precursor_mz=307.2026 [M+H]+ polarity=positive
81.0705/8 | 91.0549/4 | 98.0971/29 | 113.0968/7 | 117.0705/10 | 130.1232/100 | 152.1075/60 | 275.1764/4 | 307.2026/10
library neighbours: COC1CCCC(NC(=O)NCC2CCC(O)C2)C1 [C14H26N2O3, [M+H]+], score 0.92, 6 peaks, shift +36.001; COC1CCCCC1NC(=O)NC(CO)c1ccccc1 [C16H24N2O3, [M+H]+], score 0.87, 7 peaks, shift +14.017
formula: C17H26N2O3
fragments: 275.1764 C16H23N2O2+; 152.1075 C9H14NO+; 130.1232 C7H16NO+; 117.0705 C9H9+; 113.0968 C7H13O+; 98.0971 C6H12N+; 91.0549 C7H7+; 81.0705 C6H9+
diagnostic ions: 91.0549 = benzyl/tropylium
groups: alcohol; methoxy; urea; benzene ring
name: 1-(1-hydroxy-3-phenylpropan-2-yl)-3-(2-methoxycyclohexyl)urea
smiles: C(c1ccccc1)C(CO)NC(=O)NC1CCCCC1OC
instrument: Bruker timsTOF Pro 2
collision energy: 20 eV
ccs: 170.8
